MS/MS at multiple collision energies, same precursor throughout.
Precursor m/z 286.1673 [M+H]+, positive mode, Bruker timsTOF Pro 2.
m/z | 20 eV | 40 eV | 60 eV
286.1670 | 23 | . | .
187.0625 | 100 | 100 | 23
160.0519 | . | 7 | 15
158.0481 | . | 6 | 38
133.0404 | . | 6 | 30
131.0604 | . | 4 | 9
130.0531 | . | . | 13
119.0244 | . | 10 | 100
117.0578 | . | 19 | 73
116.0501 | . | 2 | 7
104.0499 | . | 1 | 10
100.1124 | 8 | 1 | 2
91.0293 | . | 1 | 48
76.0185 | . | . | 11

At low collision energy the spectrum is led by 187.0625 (C9H7N4O+); at high energy, 119.0244 (C6H3N2O+) takes over.
{"fragments": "187.0625 C9H7N4O+; 160.0519 C8H6N3O+; 133.0404 C7H5N2O+; 119.0244 C6H3N2O+; 91.0293 C5H3N2+; 76.0185 C5H2N+", "formula": "C15H19N5O", "smiles": "CC1CCN(C(=O)Nc2ccc(-n3cccn3)nc2)CC1"}
